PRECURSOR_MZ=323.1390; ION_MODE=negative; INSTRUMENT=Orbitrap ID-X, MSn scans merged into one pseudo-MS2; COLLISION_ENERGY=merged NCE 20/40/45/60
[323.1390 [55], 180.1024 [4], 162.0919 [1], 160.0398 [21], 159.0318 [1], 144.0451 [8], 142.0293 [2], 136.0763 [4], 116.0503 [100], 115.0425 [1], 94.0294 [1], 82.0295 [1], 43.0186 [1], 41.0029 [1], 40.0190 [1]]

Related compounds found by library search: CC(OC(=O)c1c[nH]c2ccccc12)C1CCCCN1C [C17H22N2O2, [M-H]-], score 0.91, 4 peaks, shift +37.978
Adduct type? [M-H]-
Which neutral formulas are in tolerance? C14H20F4N2O2 (+0.6 ppm), C15H24F3O2P (-1.0 ppm), C12H17FN8O2 (+1.3 ppm), C7H20F4N8S (-1.5 ppm), C19H20N2O3 (-3.4 ppm); 22 CHNOPSFCl formulas within 5 ppm
Molecular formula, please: C19H20N2O3
Can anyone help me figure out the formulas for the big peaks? 180.1024 C10H14NO2-; 160.0398 C9H6NO2-; 144.0451 C9H6NO-; 136.0763 C8H10NO-; 116.0503 C8H6N-
Candidate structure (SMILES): O=C(OC1CC2CC3CC(C1)N2CC3=O)c1c[nH]c2ccccc12
Molecule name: dolasetron
